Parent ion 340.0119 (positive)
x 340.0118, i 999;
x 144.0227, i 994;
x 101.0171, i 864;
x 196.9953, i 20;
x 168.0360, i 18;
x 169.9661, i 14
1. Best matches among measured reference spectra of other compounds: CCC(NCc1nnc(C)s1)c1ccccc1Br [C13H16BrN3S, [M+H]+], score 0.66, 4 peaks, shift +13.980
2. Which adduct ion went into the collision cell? [M+H]+
3. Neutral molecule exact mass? 339.0041
4. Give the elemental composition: C13H14BrN3OS
5. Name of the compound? N-[2-(2-bromophenyl)propan-2-yl]-4-methyl-1,2,3-thiadiazole-5-carboxamide
6. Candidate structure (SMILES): Cc1nnsc1C(=O)NC(C)(C)c1ccccc1Br
7. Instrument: Bruker timsTOF Pro 2
8. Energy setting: 20 eV
9. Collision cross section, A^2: 168.1
